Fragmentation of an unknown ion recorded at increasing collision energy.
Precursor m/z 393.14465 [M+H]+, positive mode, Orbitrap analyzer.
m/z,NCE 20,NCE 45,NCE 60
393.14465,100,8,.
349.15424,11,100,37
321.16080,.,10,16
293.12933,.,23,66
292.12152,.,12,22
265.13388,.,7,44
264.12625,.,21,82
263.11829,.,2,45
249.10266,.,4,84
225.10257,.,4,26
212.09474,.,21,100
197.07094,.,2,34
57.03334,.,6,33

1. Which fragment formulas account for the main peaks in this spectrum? 349.15424 C21H21N2O3+, 321.16080 C20H21N2O2+, 293.12933 C18H17N2O2+, 292.12152 C18H16N2O2+, 265.13388 C17H17N2O+, 264.12625 C17H16N2O+, 263.11829 C17H15N2O+, 249.10266 C16H13N2O+
2. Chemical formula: C22H20N2O5
3. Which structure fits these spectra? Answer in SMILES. CCc1c2c(nc3ccc(O)cc13)-c1cc3c(c(=O)n1C2)COC(=O)C3(O)CC
4. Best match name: 7-Ethyl-10-hydroxycamptothecin
